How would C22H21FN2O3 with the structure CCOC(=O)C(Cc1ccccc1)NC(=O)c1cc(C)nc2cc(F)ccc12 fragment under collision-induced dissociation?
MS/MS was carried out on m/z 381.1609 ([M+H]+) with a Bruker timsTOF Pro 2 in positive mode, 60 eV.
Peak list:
mz,intensity
133.0455,2
160.0568,5
161.0644,100
237.0961,3
252.1195,15
279.1299,5
